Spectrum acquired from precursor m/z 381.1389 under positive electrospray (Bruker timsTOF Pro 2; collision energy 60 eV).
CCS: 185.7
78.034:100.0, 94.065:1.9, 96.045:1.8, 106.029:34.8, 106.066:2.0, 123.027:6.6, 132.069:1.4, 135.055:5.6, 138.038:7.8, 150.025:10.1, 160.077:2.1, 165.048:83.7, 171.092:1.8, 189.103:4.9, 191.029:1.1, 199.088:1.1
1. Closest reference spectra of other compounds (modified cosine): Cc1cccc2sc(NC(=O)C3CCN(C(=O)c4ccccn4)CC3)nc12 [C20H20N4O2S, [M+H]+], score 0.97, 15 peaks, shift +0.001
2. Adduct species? [M+H]+
3. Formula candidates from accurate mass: C15H15F3N8O (-1.2 ppm), C20H20N4O2S (+2.4 ppm), C11H24Cl2F2N6O2 (+2.7 ppm), C20H23F2O3P (-9.6 ppm); 132 CHNOPSFCl formulas within 10 ppm
4. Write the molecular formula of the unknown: C20H20N4O2S
5. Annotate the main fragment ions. 165.048 C8H9N2S+; 106.029 C6H4NO+; 78.034 C5H4N+
6. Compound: N-(6-methyl-1,3-benzothiazol-2-yl)-1-(pyridine-2-carbonyl)piperidine-4-carboxamide
7. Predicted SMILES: Cc1ccc2nc(NC(=O)C3CCN(C(=O)c4ccccn4)CC3)sc2c1
